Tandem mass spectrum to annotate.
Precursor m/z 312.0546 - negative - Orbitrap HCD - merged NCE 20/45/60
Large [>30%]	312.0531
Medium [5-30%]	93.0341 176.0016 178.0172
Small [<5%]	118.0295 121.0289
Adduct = [M-H]-
Formula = C16H12ClN3O2
Name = MBCQ
Smiles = Clc1ccc2ncnc(NCc3ccc4c(c3)OCO4)c2c1
